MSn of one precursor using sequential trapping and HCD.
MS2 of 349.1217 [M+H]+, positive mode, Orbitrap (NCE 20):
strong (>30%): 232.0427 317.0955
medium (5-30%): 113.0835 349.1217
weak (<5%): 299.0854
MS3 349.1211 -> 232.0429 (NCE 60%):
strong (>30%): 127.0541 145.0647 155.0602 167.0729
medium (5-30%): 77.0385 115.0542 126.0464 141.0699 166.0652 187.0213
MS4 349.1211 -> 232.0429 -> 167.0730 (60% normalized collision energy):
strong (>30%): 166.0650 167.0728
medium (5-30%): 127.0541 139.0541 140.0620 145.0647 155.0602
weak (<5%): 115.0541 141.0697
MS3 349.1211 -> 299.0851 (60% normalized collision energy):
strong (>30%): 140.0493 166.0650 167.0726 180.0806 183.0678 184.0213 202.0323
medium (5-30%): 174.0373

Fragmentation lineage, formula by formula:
C17H21N2O4S+ -(C5H11NO2)-> C12H10NO2S+ -(HO2S)-> C12H9N+
C17H21N2O4S+ -(CH6O2)-> C16H15N2O2S+
Question: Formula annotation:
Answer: C17H20N2O4S
Question: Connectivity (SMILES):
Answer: COCCCNC(=O)C(C)N1c2cccc3cccc(c23)S1(=O)=O
Question: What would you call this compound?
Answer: 2-(1,1-dioxido-2H-naphtho[1,8-cd]isothiazol-2-yl)-N-(3-methoxypropyl)propanamide
